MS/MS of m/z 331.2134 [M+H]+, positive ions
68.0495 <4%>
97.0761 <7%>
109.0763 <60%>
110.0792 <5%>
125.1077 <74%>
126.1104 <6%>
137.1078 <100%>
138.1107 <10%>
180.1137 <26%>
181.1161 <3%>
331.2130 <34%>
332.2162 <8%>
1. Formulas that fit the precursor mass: C18H26N4O2 (+1.7 ppm), C12H28F2N4O4 (-5.3 ppm), C11H23FN10O (+6.3 ppm), C16H25F3N4 (+9.1 ppm); 20 CHNOPSFCl formulas within 10 ppm
2. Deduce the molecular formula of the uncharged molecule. C18H26N4O2
3. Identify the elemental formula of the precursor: C18H27N4O2+
4. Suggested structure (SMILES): CCn1nc(C)c(CNC(=O)NCCc2ccccc2OC)c1C
5. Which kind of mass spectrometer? Bruker timsTOF Pro 2
6. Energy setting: 20/40/60 eV combined
7. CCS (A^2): 180.8
